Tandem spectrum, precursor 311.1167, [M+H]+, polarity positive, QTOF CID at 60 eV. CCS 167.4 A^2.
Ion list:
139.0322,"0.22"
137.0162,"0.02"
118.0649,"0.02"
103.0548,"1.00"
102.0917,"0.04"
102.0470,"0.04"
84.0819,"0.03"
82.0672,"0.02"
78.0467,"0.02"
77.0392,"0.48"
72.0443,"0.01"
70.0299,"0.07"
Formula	C15H19ClN2O3
Smiles	CC1CN(C(=O)C(=O)NCCc2ccccc2Cl)CCO1
